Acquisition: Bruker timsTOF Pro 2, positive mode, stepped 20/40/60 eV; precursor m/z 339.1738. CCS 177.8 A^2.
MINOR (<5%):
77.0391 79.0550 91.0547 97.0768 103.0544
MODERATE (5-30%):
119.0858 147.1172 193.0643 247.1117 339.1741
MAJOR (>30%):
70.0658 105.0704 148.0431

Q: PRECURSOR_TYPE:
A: [M+H]+
Q: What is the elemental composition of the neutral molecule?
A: C17H26N2O3S
Q: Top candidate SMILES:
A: Cc1ccc(C(C)(C)CNC(=O)C2CCCN2S(C)(=O)=O)cc1
Q: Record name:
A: 1-methanesulfonyl-N-[2-methyl-2-(4-methylphenyl)propyl]pyrrolidine-2-carboxamide
